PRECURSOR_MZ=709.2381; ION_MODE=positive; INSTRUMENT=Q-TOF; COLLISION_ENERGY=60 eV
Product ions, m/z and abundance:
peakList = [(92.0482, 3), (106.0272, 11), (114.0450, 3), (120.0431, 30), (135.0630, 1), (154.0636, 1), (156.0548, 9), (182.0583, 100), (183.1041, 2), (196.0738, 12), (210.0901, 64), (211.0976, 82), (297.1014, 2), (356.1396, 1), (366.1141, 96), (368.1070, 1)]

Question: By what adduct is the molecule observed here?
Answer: [2M+Na]+
Question: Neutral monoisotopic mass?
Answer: 343.1242
Question: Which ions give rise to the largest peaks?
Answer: 366.1141 C19H21NNaO3S+; 210.0901 C12H13NNaO+; 182.0583 C10H9NNaO+
Question: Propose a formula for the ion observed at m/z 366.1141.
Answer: C19H21NNaO3S+
Question: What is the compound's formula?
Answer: C19H21NO3S
Question: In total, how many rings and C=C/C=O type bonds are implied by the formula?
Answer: 10
Question: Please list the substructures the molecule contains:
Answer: amide, methoxy, benzene ring
Question: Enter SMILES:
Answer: COc1cccc(S(=O)CC(=O)NC(c2ccccc2)C2CC2)c1
